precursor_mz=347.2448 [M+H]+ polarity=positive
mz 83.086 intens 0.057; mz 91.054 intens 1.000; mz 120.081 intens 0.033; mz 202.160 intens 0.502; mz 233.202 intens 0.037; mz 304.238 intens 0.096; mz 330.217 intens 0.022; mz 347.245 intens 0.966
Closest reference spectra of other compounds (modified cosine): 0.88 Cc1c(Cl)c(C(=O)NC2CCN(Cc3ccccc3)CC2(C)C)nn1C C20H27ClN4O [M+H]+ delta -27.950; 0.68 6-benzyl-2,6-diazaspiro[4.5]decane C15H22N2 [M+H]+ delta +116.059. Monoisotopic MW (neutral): 346.2369. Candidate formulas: C19H30N4O2 (+1.9 ppm), C18H35ClN2O2 (-3.4 ppm), C14H31ClN8 (+4.3 ppm), C16H31F5N2 (-9.3 ppm), C19H35FO2S (+9.7 ppm); 18 CHNOPSFCl formulas within 10 ppm. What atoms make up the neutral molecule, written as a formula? C19H30N4O2. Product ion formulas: 304.238 C18H30N3O+, 233.202 C15H25N2+, 202.160 C14H20N+, 120.081 C8H10N+, 91.054 C7H7+, 83.086 C6H11+. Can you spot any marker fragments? 91.054 = benzyl/tropylium. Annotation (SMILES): CC(NC(N)=O)C(=O)N(C)C1C(C)CN(Cc2ccccc2)CC1C. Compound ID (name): N-(1-benzyl-3,5-dimethylpiperidin-4-yl)-2-(carbamoylamino)-N-methylpropanamide. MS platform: Bruker timsTOF Pro 2. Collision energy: 20/40/60 eV combined. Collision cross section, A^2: 178.9.
